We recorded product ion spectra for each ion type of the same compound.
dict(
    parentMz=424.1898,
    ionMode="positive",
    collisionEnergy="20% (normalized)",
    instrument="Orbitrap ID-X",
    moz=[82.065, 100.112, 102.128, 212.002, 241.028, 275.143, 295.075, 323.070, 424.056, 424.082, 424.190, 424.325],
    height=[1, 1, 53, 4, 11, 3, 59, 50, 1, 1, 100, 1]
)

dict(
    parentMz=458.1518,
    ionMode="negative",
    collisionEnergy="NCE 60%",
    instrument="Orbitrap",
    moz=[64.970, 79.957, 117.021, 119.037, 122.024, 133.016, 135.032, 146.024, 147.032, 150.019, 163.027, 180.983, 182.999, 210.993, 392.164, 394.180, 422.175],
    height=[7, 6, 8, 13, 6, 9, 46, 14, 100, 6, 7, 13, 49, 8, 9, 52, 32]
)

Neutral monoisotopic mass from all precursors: 423.1825 from 424.1898 as [M+H]+, 423.1824 from 458.1518 as [M+Cl]-.
Molecular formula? C20H29N3O5S
Note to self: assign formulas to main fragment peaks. from the [M+Cl]- precursor, 422.175 C20H28N3O5S-, 394.180 C19H28N3O4S-, 392.164 C19H26N3O4S-, 79.957 O3S-, 64.970 HO2S-
Structure, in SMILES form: CCCN(CCC)C(=O)C1CCN(S(=O)(=O)c2ccc3c(c2)NC(=O)CO3)CC1
